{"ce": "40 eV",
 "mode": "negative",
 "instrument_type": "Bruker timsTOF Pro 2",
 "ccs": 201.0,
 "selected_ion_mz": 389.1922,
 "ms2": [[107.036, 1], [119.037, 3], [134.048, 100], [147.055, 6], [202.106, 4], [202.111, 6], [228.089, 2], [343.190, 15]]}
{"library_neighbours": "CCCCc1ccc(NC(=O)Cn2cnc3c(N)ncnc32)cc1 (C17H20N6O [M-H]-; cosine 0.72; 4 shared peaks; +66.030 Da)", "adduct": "[M+HCOO]-", "candidate_formulas": "C16H28N2O6 (-2.1 ppm), C17H24N6O2 (-6.0 ppm), C14H31Cl2FN4 (+8.8 ppm), C15H28F4N2S (+8.9 ppm); 39 CHNOPSFCl formulas within 10 ppm", "formula": "C17H24N6O2", "precursor_ion": "C18H25N6O4-", "fragments": "343.190 C17H23N6O2-, 202.111 C10H12N5-, 134.048 C5H4N5-", "smiles": "CC(NC(=O)C1CCN(c2ccc3nncn3n2)CC1)C1CCCO1", "name": "N-[1-(oxolan-2-yl)ethyl]-1-{[1,2,4]triazolo[4,3-b]pyridazin-6-yl}piperidine-4-carboxamide"}
